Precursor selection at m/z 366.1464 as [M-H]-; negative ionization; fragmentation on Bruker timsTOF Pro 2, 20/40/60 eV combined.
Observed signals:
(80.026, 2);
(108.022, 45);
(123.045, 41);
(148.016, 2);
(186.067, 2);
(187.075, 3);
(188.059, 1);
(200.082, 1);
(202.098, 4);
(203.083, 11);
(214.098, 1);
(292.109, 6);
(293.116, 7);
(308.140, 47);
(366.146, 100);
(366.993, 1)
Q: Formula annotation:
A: C20H21N3O4
Q: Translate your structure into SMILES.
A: COc1cccc(OCC(=O)Nc2cc(-c3cccc(OC)c3)nn2C)c1
